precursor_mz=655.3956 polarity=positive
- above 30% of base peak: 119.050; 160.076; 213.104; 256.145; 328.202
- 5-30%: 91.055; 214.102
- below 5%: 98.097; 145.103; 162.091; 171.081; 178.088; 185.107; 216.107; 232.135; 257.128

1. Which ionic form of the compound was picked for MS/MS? [2M+H]+
2. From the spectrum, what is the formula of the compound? C19H25N3O2
3. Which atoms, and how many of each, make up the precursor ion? C38H51N6O4+
4. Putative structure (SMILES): c1ccc(Cn2nc(C)cc2C)cc1C(=O)N1CCOCC1(C)C
5. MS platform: Bruker timsTOF Pro 2
6. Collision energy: 60 eV
7. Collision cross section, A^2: 254.1
